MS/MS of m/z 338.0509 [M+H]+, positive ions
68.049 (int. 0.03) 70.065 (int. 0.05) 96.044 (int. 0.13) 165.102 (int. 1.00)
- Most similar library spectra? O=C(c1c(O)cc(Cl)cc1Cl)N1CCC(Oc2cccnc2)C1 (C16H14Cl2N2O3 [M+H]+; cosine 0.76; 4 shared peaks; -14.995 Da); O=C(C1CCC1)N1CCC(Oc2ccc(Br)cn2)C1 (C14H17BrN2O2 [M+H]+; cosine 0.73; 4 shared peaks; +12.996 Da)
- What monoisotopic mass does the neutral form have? 337.0426
- Chemical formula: C14H16BrN3O2
- Which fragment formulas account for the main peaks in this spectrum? 165.102 C9H13N2O+, 96.044 C5H6NO+, 70.065 C4H8N+
- Annotated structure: Cc1nc(CN2CCC(Oc3ccncc3Br)C2)co1
- MS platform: Orbitrap ID-X
- Which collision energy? NCE 20%
